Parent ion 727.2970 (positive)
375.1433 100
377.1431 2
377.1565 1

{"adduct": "[2M+Na]+", "formula": "C19H20N4O3", "instrument": "Bruker timsTOF Pro 2", "collision_energy": "20 eV", "ccs": "258.0"}
